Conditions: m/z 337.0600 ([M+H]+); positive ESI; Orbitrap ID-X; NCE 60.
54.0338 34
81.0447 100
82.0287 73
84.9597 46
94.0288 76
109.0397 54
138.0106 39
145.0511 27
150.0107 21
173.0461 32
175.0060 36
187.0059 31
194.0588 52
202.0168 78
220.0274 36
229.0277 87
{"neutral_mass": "336.0526", "formula": "C16H9ClN6O", "groups": "benzene ring; furan; pyrazole; pyrimidine; aryl chloride", "smiles": "Clc1ccccc1-n1ncc2c1ncn1nc(-c3ccco3)nc21"}
